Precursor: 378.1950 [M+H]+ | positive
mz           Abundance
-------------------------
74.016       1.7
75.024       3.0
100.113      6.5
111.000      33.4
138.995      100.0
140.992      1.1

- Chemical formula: C20H28ClN3O2
- Calculated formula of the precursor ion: C20H29ClN3O2+
- Key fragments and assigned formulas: 138.995 C7H4ClO+, 111.000 C6H4Cl+, 100.113 C6H14N+, 75.024 C6H3+
- What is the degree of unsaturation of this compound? 8
- Molecular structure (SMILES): CCC1(CC)CNC(=O)C1NC1CCN(C(=O)c2ccccc2Cl)CC1
- Which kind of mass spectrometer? Bruker timsTOF Pro 2
- CE: 60 eV
- Collision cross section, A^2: 184.2
